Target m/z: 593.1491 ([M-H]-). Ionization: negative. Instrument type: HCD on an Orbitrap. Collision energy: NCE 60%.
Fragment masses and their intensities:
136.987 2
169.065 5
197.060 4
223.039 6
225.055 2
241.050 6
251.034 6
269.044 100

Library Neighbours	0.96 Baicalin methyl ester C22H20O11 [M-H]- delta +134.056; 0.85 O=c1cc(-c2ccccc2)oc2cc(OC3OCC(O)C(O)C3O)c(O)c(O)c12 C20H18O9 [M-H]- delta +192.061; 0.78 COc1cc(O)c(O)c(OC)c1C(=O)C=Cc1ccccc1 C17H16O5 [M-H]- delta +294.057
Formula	C27H30O15
Fragments	269.044 C15H9O5-, 251.034 C15H7O4-, 241.050 C14H9O4-, 223.039 C14H7O3-
Class	Flavonoid glycosides
Name	Oroxin B
Smiles	O=c1cc(-c2ccccc2)oc2cc(OC3OC(COC4OC(CO)C(O)C(O)C4O)C(O)C(O)C3O)c(O)c(O)c12
